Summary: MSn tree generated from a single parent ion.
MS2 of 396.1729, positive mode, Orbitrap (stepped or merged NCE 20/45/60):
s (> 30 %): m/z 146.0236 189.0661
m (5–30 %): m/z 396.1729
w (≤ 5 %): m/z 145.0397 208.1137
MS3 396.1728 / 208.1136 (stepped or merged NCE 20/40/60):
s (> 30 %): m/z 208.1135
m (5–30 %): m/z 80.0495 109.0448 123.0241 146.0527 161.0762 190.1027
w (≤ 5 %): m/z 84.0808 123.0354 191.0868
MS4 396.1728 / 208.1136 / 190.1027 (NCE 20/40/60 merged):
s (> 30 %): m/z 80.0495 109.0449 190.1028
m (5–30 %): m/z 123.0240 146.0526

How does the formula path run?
C22H23FN3O3+, minus C10H8N2O2 gives C12H15FNO+, minus H2O gives C12H13FN+
adduct	[M+H]+
formula	C22H22FN3O3
class	Carbonyl compounds
smiles	c1cccc2[nH]c(=O)n(CCN3CCC(C(=O)c4ccc(F)cc4)CC3)c(=O)c12
name	Ketanserin
